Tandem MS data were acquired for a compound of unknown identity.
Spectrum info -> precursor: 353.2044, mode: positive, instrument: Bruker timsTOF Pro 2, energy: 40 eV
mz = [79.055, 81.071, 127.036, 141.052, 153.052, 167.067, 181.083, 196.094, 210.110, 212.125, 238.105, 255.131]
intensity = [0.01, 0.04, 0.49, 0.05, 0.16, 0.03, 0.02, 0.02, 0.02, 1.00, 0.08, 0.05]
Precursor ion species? [M+H]+. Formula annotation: C19H26F2N2O2. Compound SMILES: C1CC(O)CCC1NC(=O)N1CCC(Cc2c(F)cccc2F)CC1.
